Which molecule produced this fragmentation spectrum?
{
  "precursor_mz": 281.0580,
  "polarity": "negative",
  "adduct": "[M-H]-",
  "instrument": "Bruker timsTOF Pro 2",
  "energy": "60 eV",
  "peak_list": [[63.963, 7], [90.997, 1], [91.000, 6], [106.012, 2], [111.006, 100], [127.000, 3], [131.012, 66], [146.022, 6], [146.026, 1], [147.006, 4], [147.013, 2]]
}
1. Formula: C10H13F3N2O2S
2. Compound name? N-(1-amino-2-methylpropan-2-yl)-3,4,5-trifluorobenzene-1-sulfonamide
3. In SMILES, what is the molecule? CC(C)(CN)NS(=O)(=O)c1cc(F)c(F)c(F)c1
